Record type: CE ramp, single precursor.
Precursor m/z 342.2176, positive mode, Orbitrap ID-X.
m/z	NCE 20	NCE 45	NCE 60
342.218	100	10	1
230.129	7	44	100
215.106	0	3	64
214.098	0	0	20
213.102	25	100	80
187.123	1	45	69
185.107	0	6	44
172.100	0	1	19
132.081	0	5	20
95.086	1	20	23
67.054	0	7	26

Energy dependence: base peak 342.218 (C20H28N3O2+) at low CE -> 230.129 (C13H16N3O+) at high CE.
{"adduct": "[M+H]+", "fragments": "230.129 C13H16N3O+; 214.098 C12H12N3O+; 213.102 C13H13N2O+; 187.123 C12H15N2+; 185.107 C12H13N2+; 172.100 C11H12N2+; 95.086 C7H11+; 67.054 C5H7+", "formula": "C20H27N3O2", "name": "2,3-diethyl-N-[(1s,4s)-4-(hydroxymethyl)cyclohexyl]quinoxaline-6-carboxamide", "smiles": "CCc1nc2ccc(C(=O)NC3CCC(CO)CC3)cc2nc1CC"}
